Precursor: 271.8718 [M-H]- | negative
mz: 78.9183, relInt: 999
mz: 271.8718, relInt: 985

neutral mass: 272.8789
formula: C8H5Br2N
fragments: 78.9183 Br-
diagnostic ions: 78.9183 = bromide
class: Organoheterocyclic compounds > Indoles and derivatives
smiles: Brc1cc(Br)c2cc[nH]c2c1
name: 4,6-dibromo-1H-indole
instrument: Orbitrap ID-X
collision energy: NCE 20/45/60 merged
